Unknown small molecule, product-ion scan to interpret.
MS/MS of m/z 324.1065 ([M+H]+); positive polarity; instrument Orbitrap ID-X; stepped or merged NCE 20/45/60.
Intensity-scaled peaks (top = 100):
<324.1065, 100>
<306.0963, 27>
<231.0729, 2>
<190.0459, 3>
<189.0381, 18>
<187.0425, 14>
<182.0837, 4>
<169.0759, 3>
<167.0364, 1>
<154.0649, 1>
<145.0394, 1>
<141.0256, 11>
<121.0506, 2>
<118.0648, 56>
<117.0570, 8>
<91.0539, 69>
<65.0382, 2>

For [M+H]+ the neutral molecule weighs 324.1065 - 1.0073 = 323.0992.
Accurate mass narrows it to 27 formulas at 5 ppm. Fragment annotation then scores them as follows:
C16H18FNO3S +0.3 ppm, 98%
C14H12F3N5O -0.5 ppm, 100%
C9H18FN7OS2 -1.9 ppm, 94%
C13H19F2NO4S -3.3 ppm, 96%
C11H13F4N5O2 -4.1 ppm, 96%
In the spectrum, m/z 121.0506 is attributed to C5H5N4+ from C14H12F3N5O, which C16H18FNO3S cannot reproduce.
With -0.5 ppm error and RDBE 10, C14H12F3N5O fits the fragments better than the alternatives.
MS2 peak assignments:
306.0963 C14H11F3N5+, loss of water (H2O)
189.0381 C6H4F3N4+, loss of C8H9NO
118.0648 C8H8N+, loss of C6H5F3N4O
91.0539 C7H7+, loss of C7H6F3N5O; benzyl/tropylium
Which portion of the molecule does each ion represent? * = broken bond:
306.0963 *C(CNc1ccc2nnc(C(F)(F)F)n2n1)c1ccccc1
189.0381 *c1ccc2nnc(C(F)(F)F)n2n1
118.0648 *NCC(*)c1ccccc1
91.0539 *C(*)c1ccccc1
The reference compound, OC(CNc1ccc2nnc(C(F)(F)F)n2n1)c1ccccc1, has the formula C14H12F3N5O.
